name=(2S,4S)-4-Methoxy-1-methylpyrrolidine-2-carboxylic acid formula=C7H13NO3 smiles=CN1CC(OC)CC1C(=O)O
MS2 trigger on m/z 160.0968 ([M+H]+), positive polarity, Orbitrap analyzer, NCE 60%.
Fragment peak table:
42.0337; 2% [C2H4N+],
55.0540; 3% [C4H7+],
65.0383; 2% [C5H5+],
67.0414; 20% [C4H5N+],
69.0332; 2% [C4H5O+],
80.0492; 4% [C5H6N+],
82.0648; 100% [C5H8N+],
83.0726; 2% [C5H9N+]
